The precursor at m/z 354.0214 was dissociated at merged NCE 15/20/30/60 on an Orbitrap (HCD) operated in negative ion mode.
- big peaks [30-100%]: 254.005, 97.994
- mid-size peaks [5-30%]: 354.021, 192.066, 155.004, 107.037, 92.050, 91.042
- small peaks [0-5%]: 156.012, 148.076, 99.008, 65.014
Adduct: [M-H]-
Formula: C13H13N3O5S2
Groups: carboxylic acid; amide; sulfonamide; benzene ring; thiazole
Smiles: O=C(O)CCC(=O)Nc1ccc(S(=O)(=O)Nc2nccs2)cc1
Name: succinylsulfathiazole
